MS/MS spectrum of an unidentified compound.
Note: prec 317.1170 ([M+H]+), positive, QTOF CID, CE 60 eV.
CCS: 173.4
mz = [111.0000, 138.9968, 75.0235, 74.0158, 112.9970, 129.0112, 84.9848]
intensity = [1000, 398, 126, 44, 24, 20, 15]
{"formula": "C16H17ClN4O", "groups": "amide, aniline nitrogen, benzene ring, piperazine, aryl chloride", "smiles": "c1(N2CCN(C(=O)c3ccc(Cl)cc3)CC2C)cnccn1"}
